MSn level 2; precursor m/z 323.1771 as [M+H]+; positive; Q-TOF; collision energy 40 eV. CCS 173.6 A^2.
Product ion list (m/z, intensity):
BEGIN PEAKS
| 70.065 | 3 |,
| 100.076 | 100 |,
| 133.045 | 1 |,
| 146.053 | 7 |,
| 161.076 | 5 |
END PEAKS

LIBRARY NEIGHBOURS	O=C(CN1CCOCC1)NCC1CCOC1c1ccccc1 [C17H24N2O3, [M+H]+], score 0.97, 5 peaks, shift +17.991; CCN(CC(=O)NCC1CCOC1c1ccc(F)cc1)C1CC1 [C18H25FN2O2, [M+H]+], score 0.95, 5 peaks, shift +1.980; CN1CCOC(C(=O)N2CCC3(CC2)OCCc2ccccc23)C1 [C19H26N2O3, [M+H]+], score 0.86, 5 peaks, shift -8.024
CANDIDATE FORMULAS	C10H23FN8OS (-0.4 ppm), C17H23FN2O3 (+1.7 ppm), C12H27ClN6S (-2.5 ppm), C16H28ClFO3 (-4.0 ppm), C15H23ClN6 (+7.9 ppm); 27 CHNOPSFCl formulas within 10 ppm
FORMULA	C17H23FN2O3
FRAGMENTS	161.076 C11H10F+, 146.053 C10H7F+, 100.076 C5H10NO+
DIAGNOSTIC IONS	100.076 = methylene-morpholinium
SMILES	O=C(CN1CCOCC1)NCC1CCOC1c1ccc(F)cc1
